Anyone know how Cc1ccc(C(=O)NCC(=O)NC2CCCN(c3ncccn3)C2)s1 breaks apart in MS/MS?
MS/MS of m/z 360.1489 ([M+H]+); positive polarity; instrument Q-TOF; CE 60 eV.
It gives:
79.0295  2 (C4H3N2+) | 97.0114  8 (C5H5S+) | 108.0562  9 (C5H6N3+) | 125.0065  100 (C6H5OS+) | 134.0720  23 (C7H8N3+) | 162.1034  15 (C9H12N3+)
CCS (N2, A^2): 178.4
